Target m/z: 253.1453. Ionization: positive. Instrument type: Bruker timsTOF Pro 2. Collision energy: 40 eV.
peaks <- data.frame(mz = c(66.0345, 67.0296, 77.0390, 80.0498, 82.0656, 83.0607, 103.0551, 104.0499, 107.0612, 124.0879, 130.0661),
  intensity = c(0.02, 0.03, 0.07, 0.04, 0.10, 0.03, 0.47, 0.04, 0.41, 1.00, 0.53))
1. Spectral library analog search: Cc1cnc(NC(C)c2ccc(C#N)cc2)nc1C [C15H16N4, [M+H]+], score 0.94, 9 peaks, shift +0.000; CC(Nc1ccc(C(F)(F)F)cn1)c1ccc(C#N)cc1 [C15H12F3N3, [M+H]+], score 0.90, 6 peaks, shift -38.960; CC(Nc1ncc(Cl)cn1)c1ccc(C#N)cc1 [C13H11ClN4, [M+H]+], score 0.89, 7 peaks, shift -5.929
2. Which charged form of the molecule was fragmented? [M+H]+
3. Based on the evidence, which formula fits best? C15H16N4
4. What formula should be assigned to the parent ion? C15H17N4+
5. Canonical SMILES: Cc1cc(C)nc(NC(C)c2ccc(C#N)cc2)n1
